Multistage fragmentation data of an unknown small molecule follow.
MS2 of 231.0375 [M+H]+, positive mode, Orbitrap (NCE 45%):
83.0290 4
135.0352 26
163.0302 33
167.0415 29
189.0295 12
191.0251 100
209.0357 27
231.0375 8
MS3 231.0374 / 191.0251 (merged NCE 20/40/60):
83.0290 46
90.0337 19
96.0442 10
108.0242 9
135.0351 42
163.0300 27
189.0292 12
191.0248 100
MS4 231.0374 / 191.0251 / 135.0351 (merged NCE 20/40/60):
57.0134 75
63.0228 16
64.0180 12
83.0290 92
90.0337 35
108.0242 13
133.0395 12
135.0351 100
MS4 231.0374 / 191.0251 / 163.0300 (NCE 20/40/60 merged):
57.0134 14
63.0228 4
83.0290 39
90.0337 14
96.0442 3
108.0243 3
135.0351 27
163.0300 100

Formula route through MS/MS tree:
C9H6F3N2O2+, minus F2H2 gives C9H4FN2O2+, minus C2O2 gives C7H4FN2+
C9H6F3N2O2+, minus F2H2 gives C9H4FN2O2+, minus CO gives C8H4FN2O+
formula	C9H5F3N2O2
name	2-(trifluoromethyl)imidazo[1,2-a]pyridine-3-carboxylic acid
smiles	O=C(O)c1c(C(F)(F)F)nc2ccccn12
